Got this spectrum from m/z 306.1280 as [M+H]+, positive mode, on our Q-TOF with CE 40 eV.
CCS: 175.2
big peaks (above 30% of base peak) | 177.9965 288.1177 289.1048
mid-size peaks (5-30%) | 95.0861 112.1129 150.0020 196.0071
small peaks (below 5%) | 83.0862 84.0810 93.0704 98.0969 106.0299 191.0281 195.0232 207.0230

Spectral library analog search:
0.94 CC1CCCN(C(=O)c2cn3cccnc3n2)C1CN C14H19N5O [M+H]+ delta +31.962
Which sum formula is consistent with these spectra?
C15H19N3O2S
Exercise: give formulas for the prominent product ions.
288.1177 C15H18N3OS+, 177.9965 C8H4NO2S+, 150.0020 C7H4NOS+, 112.1129 C7H14N+, 95.0861 C7H11+
Substructure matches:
amide; primary amine; piperidine; furan; thiazole
Annotation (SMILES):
CC1CCCN(C(=O)c2csc(-c3ccoc3)n2)C1CN
